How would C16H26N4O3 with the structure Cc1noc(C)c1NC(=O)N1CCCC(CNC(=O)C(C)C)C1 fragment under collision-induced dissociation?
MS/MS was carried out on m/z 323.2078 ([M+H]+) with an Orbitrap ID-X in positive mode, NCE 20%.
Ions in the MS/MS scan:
141.1021 (999, C7H13N2O+), 185.1648 (290, C10H21N2O+), 211.1442 (309, C11H19N2O2+), 280.2020 (49), 323.2076 (39, C16H27N4O3+)
